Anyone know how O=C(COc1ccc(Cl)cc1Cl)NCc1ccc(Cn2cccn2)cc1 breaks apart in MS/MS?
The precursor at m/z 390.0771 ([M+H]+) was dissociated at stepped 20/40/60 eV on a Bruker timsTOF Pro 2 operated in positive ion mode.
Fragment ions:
161.084 (100), 322.041 (86), 117.070 (59), 120.057 (55), 118.073 (41), 91.055 (30), 160.076 (17)
CCS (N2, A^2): 190.0
